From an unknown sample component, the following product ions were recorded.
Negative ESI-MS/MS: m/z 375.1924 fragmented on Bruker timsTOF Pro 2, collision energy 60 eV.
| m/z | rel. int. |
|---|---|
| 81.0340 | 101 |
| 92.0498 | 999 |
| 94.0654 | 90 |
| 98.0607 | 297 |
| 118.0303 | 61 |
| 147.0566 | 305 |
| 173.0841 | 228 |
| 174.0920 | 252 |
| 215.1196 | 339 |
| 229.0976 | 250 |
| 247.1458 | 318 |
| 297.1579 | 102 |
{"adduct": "[M+HCOO]-", "fragments": "247.1458 C14H19N2O2-, 215.1196 C13H15N2O-, 92.0498 C6H6N-", "formula": "C19H26N2O3", "rdbe": "8", "groups": "amide; methoxy; benzene ring", "smiles": "COC(C)(CNC(=O)c1cccc(NC(=O)C2CC2C)c1)C1CC1"}
